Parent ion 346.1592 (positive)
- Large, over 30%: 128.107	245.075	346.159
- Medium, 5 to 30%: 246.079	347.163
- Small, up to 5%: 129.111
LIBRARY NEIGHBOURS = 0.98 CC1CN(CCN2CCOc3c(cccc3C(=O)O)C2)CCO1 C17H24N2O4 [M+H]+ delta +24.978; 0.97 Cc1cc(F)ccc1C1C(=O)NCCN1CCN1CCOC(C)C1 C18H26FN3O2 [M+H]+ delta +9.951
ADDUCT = [M+H]+
CANDIDATE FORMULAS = C18H23N3O2S (+2.4 ppm), C16H25FNO4P (+4.1 ppm), C10H28ClN7S2 (-4.9 ppm); 58 CHNOPSFCl formulas within 10 ppm
FORMULA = C18H23N3O2S
PRECURSOR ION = C18H24N3O2S+
FRAGMENTS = 245.075 C13H13N2OS+, 128.107 C7H14NO+
GROUPS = tertiary amine, thioether, benzene ring, morpholine, pyrimidine
SMILES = Cc1c(-c2ccccc2)[nH]c(SCCN2CCOC(C)C2)nc1=O
INSTRUMENT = Bruker timsTOF Pro 2
COLLISION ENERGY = 20 eV
CCS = 175.6
